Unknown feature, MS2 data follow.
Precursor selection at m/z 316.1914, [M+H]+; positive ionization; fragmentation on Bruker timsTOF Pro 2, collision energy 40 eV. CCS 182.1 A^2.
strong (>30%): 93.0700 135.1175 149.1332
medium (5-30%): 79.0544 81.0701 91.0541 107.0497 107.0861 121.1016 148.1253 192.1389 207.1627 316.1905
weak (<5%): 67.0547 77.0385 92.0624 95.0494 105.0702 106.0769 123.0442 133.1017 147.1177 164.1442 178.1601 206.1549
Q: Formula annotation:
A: C19H25NO3
Q: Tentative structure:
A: O=C(COc1ccccc1O)NCC12CC3CC(CC(C3)C1)C2
